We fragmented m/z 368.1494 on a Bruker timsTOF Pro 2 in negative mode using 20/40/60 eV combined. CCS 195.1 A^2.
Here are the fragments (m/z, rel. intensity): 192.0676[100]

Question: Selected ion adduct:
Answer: [M-H]-
Question: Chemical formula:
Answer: C21H23NO5
Question: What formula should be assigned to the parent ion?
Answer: C21H22NO5-
Question: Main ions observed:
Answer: 192.0676 C10H10NO3-
Question: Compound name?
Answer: 2-{[(3,4-dihydro-2H-1,5-benzodioxepin-7-yl)formamido]methyl}-2-phenylbutanoic acid
Question: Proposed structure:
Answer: CCC(CNC(=O)c1ccc2c(c1)OCCCO2)(C(=O)O)c1ccccc1
